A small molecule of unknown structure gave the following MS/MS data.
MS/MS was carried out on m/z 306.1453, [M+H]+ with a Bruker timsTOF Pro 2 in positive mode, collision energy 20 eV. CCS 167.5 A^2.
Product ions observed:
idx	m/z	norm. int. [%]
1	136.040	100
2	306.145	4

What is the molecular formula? C15H19N3O4
Molecular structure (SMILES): CCCN(C(=O)c1cccn(C)c1=O)C1CC(=O)N(C)C1=O
